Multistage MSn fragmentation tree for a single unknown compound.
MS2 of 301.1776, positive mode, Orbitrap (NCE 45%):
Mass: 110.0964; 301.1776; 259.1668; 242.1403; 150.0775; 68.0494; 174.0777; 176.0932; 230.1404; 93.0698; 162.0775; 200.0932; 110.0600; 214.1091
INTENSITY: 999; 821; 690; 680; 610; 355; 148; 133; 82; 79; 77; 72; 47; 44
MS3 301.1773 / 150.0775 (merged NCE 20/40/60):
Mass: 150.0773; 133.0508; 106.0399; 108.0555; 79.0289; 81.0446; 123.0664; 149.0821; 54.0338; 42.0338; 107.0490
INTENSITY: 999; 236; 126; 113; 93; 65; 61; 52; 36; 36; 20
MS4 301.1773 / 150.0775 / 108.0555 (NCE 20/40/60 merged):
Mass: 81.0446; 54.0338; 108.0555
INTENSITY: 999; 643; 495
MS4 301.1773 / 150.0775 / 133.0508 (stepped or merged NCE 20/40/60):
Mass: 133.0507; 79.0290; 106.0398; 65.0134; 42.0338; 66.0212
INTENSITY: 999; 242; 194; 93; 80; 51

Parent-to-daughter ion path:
C15H21N6O+, minus C9H13NO gives C6H8N5+, minus CH2N2 gives C5H6N3+
C15H21N6O+, minus C9H13NO gives C6H8N5+, minus H3N gives C6H5N4+
Q: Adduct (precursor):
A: [M+H]+
Q: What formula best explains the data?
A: C15H20N6O
Q: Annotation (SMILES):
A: N1(C(C)=O)CC2CC(C)N(c3ncnc4ncn(C)c34)C2C1
